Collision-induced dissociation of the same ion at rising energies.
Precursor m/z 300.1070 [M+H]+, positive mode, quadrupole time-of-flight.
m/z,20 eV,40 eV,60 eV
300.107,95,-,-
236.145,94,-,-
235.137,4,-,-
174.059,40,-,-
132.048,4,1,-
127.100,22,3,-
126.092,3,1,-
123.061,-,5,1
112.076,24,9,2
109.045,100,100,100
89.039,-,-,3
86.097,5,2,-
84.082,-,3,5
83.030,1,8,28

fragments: 174.059 C7H12NO2S+; 127.100 C7H13NO+; 112.076 C6H10NO+; 109.045 C7H6F+
formula: C14H18FNO3S
smiles: O=C(CS(=O)(=O)Cc1cccc(F)c1)N1CCCCC1
